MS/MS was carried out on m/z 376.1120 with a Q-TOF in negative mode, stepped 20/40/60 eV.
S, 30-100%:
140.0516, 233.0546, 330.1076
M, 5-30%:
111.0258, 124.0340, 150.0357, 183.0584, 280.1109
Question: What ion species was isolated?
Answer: [M+HCOO]-
Question: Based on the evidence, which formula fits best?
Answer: C14H16F3N3O3
Question: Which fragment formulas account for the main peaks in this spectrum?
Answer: 330.1076 C14H15F3N3O3-; 233.0546 C9H8F3N2O2-; 140.0516 C7H7FNO-
Question: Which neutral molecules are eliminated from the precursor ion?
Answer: CH2O2 (formic acid from the adduct) to 330.1076
Question: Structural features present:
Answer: lactam, urea, benzene ring, aryl fluoride
Question: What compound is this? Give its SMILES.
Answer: C(F)(F)Oc1ccc(F)cc1CNC(=O)NC1CC(=O)N(C)C1
